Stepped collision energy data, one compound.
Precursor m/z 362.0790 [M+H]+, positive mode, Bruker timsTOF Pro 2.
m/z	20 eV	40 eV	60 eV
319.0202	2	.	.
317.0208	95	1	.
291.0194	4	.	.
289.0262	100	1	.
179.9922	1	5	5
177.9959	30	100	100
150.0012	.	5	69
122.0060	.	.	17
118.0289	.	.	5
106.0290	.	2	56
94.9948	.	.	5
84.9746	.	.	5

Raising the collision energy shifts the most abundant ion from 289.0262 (C11H8F3N2O2S+) to 177.9959 (C8H4NO2S+).
1. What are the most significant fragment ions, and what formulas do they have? 317.0208 C12H8F3N2O3S+, 289.0262 C11H8F3N2O2S+, 177.9959 C8H4NO2S+, 150.0012 C7H4NOS+, 122.0060 C6H4NS+
2. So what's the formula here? C14H14F3N3O3S
3. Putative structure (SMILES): CN(C)C(=O)CN(CC(F)(F)F)C(=O)c1csc(-c2ccoc2)n1
